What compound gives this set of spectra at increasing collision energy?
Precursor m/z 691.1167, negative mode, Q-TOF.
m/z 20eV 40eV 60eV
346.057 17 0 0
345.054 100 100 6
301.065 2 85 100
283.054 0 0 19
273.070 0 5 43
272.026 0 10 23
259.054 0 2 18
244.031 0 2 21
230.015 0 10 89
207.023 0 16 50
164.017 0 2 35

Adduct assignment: [2M-H]-. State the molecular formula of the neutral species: C16H14N2O5S. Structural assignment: Cc1oc(CNC(=O)c2ccc3c(c2)NC(=O)CS3)cc1C(=O)O.
